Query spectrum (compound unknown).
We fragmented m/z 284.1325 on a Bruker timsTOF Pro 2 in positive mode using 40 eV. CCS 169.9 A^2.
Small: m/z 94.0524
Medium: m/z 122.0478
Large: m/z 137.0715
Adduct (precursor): [M+H]+
Exact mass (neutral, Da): 283.1245
What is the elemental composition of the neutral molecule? C12H15F2N5O
Canonical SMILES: CC(C)c1cc(C(=O)Nc2cnn(CC(F)F)c2)n[nH]1
